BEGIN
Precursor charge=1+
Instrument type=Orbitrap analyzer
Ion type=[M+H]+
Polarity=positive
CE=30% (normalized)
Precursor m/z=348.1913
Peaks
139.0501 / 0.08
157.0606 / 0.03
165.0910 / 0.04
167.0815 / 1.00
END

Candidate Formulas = C15H29ClF3NO2 (+0.4 ppm), C18H25N3O4 (-1.4 ppm), C18H31ClFNS (-2.7 ppm), C15H26FN3O5 (-4.7 ppm); 19 CHNOPSFCl formulas within 5 ppm
Formula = C18H25N3O4
Smiles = CCOc1nn(CC)cc1C(=O)NCCc1ccc(OC)c(OC)c1
